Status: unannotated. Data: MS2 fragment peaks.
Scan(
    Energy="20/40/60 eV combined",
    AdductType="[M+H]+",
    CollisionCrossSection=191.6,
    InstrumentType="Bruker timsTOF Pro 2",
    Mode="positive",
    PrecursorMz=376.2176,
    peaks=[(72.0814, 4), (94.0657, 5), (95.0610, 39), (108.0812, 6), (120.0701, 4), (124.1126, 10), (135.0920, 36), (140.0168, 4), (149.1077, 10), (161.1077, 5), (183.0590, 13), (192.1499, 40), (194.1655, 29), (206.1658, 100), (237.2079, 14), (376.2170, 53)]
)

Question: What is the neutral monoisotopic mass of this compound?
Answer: 375.2093
Question: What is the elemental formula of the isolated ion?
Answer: C19H30N5OS+
Question: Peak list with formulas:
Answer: 206.1658 C12H20N3+, 194.1655 C11H20N3+, 192.1499 C11H18N3+, 135.0920 C8H11N2+, 95.0610 C5H7N2+
Question: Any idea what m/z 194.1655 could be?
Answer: C11H20N3+
Question: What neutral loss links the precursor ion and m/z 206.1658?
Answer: C7H10N2OS
Question: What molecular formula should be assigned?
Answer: C19H29N5OS
Question: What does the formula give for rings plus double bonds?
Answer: 8
Question: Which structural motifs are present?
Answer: tertiary amine; urea; piperidine; thiophene; pyrazole
Question: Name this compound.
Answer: 1-{[(2R,3S)-1-ethyl-2-(1-methyl-1H-pyrazol-4-yl)piperidin-3-yl]methyl}-1-methyl-3-(4-methylthiophen-3-yl)urea
Question: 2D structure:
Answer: CCN1CCCC(CN(C)C(=O)Nc2cscc2C)C1c1cnn(C)c1
